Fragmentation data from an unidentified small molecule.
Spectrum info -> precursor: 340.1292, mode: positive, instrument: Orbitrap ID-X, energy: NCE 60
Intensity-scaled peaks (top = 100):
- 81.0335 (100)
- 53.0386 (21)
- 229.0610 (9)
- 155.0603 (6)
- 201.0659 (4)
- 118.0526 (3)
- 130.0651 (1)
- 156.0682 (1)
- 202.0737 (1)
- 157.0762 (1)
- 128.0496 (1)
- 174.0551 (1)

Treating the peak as [M+H]+ leaves a neutral of 340.1292 - 1.0073 = 339.1219 Da.
Mass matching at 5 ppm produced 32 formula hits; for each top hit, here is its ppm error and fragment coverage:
C18H17N3O4 +0.1 ppm, 100%
C11H17N9O2S -2.0 ppm, 100%
C13H18ClN7O2 +2.6 ppm, 100%
C12H18N7O3P +3.1 ppm, 100%
C11H14FN9O3 +4.6 ppm, 100%
Equal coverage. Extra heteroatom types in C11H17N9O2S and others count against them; C18H17N3O4 stands (+0.1 ppm, RDBE 12).
Consistent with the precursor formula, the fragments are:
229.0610 C12H9N2O3+, loss of C6H9NO
201.0659 C11H9N2O2+, loss of C7H9NO2
155.0603 C10H7N2+, loss of C8H11NO4
81.0335 C5H5O+, loss of C13H13N3O3
53.0386 C4H5+, loss of C14H13N3O4
Substructure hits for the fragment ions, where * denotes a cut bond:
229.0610 *C(=O)c1ccc(-n2ncc(C(=O)O)c2C)cc1
201.0659 *c1ccc(-n2ncc(C(=O)O)c2C)cc1
155.0603 *c1ccc(-n2ncc(*)c2C)cc1
81.0335 *Cc1ccoc1
Assigned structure Cc1c(C(=O)O)cnn1-c1ccc(C(=O)N(C)Cc2ccoc2)cc1; molecular formula C18H17N3O4.
